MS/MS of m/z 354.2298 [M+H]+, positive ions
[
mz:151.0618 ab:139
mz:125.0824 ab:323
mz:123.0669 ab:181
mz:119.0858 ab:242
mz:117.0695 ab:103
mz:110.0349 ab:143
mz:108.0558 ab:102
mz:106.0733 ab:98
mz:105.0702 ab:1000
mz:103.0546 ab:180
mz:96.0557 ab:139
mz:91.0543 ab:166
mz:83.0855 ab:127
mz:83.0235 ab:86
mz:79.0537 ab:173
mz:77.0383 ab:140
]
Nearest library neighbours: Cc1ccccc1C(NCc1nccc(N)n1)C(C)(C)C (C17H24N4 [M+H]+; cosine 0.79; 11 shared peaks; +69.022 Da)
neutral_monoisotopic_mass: 353.2216
Possible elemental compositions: C12H29ClFN9 (+1.9 ppm), C20H27N5O (+2.7 ppm), C16H35NO5S (-3.0 ppm), C17H37ClNO2P (-7.1 ppm), C13H32N5O4P (+9.4 ppm); 21 CHNOPSFCl formulas within 10 ppm
Which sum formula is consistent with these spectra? C20H27N5O
Major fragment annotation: 125.0824 C5H9N4+; 123.0669 C5H7N4+; 119.0858 C9H11+; 105.0702 C8H9+; 103.0546 C8H7+; 91.0543 C7H7+; 79.0537 C6H7+; 77.0383 C6H5+
Diagnostic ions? 91.0543 = benzyl/tropylium; 77.0383 = phenyl
Which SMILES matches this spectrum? O=C(NCCc1ccc(C2CCCCC2)cc1)N1CCn2ncnc2C1
Instrument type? Bruker timsTOF Pro 2
CE: 60 eV
Collision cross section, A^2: 187.4
